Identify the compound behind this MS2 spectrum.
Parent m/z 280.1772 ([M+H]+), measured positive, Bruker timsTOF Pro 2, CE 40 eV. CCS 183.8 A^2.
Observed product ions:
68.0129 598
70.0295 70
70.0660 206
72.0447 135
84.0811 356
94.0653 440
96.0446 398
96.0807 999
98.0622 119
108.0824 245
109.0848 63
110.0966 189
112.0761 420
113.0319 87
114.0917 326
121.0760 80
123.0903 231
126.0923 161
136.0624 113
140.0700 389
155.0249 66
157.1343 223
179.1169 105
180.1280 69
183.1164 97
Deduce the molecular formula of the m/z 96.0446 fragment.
C5H6NO+
Precursor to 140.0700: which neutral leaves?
C6H12N4
Diagnostic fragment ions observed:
84.0811 = tetrahydropyridinium (piperidine type)
What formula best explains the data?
C13H21N5O2
What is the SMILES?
N1(C(=O)c2cnnn2CC)CCOC2CCN(C)CC21
